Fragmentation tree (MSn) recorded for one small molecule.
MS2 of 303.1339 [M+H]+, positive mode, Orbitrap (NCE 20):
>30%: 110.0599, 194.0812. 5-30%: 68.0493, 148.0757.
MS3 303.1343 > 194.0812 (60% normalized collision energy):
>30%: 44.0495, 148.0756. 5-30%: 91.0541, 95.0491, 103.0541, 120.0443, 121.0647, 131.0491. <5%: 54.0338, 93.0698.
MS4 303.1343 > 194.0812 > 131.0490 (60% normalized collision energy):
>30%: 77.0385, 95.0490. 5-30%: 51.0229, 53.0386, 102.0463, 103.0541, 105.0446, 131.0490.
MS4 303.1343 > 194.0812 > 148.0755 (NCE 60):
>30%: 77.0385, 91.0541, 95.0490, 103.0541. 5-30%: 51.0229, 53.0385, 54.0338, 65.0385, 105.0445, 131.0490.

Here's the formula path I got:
C16H19N2O4+ -(C6H7NO)-> C10H12NO3+ -(CH5NO2)-> C9H7O+
C16H19N2O4+ -(C6H7NO)-> C10H12NO3+ -(CH2O2)-> C9H10NO+
Question: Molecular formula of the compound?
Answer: C16H18N2O4
Question: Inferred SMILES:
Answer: Cc1noc(C)c1CN1CCOc2ccccc2C1C(=O)O
